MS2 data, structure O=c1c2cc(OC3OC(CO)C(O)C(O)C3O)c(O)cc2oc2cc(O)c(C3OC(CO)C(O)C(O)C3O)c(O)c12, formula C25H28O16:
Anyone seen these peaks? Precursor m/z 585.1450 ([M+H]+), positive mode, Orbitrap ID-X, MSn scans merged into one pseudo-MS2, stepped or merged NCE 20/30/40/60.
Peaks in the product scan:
567.1341:190[C25H27O15+] 519.1127:118[C24H23O13+] 489.1023:123[C23H21O12+] 465.1025:203[C21H21O12+] 435.0920:164[C20H19O11+] 405.0814:140[C19H17O10+] 387.0708:354[C19H15O9+] 369.0602:305[C19H13O8+] 357.0601:132[C18H13O8+] 339.0497:178[C18H11O7+] 327.0499:498[C17H11O7+] 313.0709:118 303.0500:572[C15H11O7+] 299.0551:387[C16H11O6+] 285.0395:166[C15H9O6+] 273.0395:999[C14H9O6+] 271.0602:132[C15H11O5+] 257.0444:265[C14H9O5+] 225.0547:125 171.0441:160
